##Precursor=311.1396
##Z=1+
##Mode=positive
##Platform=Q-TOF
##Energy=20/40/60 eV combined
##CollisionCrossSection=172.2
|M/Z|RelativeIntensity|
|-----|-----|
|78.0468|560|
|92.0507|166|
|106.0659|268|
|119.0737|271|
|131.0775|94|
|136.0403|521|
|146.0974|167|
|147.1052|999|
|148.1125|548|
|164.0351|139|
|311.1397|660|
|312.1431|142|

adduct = [M+H]+
formula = C18H18N2O3
smiles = O=C(Cc1ccccc1[N+](=O)[O-])Nc1cccc2c1CCCC2
name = 2-(2-nitrophenyl)-N-(5,6,7,8-tetrahydronaphthalen-1-yl)acetamide
